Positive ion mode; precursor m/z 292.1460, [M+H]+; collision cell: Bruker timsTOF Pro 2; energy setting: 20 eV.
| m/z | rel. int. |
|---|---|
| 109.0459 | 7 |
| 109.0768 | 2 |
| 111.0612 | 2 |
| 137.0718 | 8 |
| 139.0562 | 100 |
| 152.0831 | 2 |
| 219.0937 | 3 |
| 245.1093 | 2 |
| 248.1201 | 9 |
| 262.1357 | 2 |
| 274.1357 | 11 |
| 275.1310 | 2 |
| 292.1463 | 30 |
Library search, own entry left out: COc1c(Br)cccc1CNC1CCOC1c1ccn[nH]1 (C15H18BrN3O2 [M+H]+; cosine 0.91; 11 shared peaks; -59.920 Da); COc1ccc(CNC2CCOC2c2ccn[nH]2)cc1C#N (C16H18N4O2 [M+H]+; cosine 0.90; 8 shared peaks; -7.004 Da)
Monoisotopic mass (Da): 291.1383
Formulas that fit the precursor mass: C15H18FN3O2 (+1.4 ppm), C10H18F5N3O (+5.9 ppm), C10H21N5O3S (+7.6 ppm); 18 CHNOPSFCl formulas within 10 ppm
Write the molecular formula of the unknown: C15H18FN3O2
Which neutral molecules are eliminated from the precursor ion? H2O (water) to 274.1357
Characteristic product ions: 109.0459 = fluorobenzyl
Which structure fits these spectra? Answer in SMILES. COc1ccc(F)cc1CNC1CCOC1c1ccn[nH]1
So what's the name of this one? (2S,3S)-N-[(5-fluoro-2-methoxyphenyl)methyl]-2-(1H-pyrazol-5-yl)oxolan-3-amine
